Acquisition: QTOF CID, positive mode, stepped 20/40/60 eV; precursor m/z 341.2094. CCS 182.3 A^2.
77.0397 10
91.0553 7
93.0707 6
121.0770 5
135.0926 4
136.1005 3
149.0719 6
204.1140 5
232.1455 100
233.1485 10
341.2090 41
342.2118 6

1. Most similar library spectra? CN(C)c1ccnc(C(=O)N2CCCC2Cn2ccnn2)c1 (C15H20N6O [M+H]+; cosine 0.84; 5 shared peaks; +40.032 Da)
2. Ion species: [M+H]+
3. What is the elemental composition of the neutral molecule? C18H24N6O
4. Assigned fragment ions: 232.1455 C13H18N3O+; 204.1140 C11H14N3O+; 149.0719 C8H9N2O+
5. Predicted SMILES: CCc1nnc(C)cc1C(=O)N1CCCC1Cn1cc(C2CC2)nn1
